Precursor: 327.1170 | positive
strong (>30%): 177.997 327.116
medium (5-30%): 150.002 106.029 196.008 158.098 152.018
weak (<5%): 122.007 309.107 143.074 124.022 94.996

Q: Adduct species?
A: [M+H]+
Q: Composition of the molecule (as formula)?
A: C18H18N2O2S
Q: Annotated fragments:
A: 177.997 C8H4NO2S+; 158.098 C11H12N+; 150.002 C7H4NOS+
Q: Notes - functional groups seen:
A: amide; benzene ring; furan; thiazole
Q: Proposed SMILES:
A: CCc1cccc(CC)c1NC(=O)c1csc(-c2ccoc2)n1
Q: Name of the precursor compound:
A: N-(2,6-diethylphenyl)-2-(furan-3-yl)-1,3-thiazole-4-carboxamide
Q: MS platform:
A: Bruker timsTOF Pro 2
Q: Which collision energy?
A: 20/40/60 eV combined
Q: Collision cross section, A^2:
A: 177.4
